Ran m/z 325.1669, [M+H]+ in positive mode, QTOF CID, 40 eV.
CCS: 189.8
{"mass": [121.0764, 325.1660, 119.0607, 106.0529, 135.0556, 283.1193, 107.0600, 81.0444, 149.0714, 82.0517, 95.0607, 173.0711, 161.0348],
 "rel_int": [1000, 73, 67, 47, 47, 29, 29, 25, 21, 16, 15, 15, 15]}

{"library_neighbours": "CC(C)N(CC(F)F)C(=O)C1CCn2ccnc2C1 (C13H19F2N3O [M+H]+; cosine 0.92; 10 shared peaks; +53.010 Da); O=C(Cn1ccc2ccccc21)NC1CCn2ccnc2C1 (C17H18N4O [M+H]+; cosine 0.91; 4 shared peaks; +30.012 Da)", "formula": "C18H20N4O2", "fragments": "135.0556 C7H7N2O+, 121.0764 C7H9N2+, 119.0607 C7H7N2+, 106.0529 C6H6N2+", "rdbe": "11", "smiles": "CCCOc1cccc(-c2noc(C3CCCc4nccn43)n2)c1", "name": "5-{5H,6H,7H,8H-imidazo[1,2-a]pyridin-5-yl}-3-(3-propoxyphenyl)-1,2,4-oxadiazole"}
